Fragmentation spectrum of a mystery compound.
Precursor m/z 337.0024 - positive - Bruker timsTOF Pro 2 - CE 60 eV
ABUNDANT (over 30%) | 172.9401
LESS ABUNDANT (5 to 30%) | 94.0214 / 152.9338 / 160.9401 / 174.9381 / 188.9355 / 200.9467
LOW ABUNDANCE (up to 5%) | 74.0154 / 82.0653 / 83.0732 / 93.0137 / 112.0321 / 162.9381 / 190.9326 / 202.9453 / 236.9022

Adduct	[M+H]+
Formula	C11H14BrFN2O2S
Smiles	NC1CCCN(S(=O)(=O)c2ccc(F)cc2Br)C1
